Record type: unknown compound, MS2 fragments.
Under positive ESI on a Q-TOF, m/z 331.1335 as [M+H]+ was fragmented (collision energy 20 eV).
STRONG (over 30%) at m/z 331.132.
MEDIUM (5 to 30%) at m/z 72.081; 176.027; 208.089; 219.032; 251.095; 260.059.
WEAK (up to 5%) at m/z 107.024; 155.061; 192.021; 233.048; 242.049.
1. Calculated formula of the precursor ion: C17H20ClN4O+
2. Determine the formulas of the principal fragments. 260.059 C13H11ClN3O+; 208.089 C12H15ClN+; 176.027 C10H7ClN+; 72.081 C4H10N+
3. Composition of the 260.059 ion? C13H11ClN3O+
4. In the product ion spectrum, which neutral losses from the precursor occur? C4H9N (pyrrolidine) to 260.059
5. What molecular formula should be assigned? C17H19ClN4O
6. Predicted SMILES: Cc1nc(C#N)c(NCC(c2ccccc2Cl)N2CCCC2)o1
7. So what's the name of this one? 5-{[2-(2-chlorophenyl)-2-(pyrrolidin-1-yl)ethyl]amino}-2-methyl-1,3-oxazole-4-carbonitrile
